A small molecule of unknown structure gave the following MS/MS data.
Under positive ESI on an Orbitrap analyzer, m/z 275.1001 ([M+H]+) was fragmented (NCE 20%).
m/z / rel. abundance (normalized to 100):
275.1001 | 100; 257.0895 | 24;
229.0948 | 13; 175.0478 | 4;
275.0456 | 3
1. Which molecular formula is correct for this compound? C12H13F3N2O2
2. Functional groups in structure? carboxylic acid, pyridine, piperidine, trifluoromethyl
3. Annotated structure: C(=O)(O)C1CCN(c2ccc(C(F)(F)F)cn2)CC1
